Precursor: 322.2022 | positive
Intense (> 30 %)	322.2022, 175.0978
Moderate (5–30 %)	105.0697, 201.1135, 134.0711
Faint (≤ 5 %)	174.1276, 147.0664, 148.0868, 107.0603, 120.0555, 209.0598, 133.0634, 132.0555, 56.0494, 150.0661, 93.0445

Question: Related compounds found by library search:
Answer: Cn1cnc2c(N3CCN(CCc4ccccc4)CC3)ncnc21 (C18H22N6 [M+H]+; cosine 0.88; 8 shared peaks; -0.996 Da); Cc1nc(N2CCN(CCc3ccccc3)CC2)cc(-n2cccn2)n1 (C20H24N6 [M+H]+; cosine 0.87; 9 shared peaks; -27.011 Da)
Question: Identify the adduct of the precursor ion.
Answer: [M+H]+
Question: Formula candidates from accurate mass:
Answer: C11H24F5N5 (-0.8 ppm), C19H23N5 (-1.3 ppm), C18H27NO4 (+2.8 ppm), C16H32FNS2 (-3.4 ppm), C16H29F2NOS (+3.5 ppm); 8 CHNOPSFCl formulas within 5 ppm
Question: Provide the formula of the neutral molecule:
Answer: C19H23N5
Question: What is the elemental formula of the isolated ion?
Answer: C19H24N5+
Question: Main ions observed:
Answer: 201.1135 C11H13N4+; 175.0978 C9H11N4+; 174.1276 C12H16N+; 147.0664 C7H7N4+; 134.0711 C7H8N3+; 105.0697 C8H9+
Question: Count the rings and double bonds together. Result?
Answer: 11
Question: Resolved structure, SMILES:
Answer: Cc1cc2c(N3CCN(CCc4ccccc4)CC3)nccn2n1
Question: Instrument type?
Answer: Orbitrap ID-X
Question: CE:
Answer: stepped or merged NCE 15/20/30/60
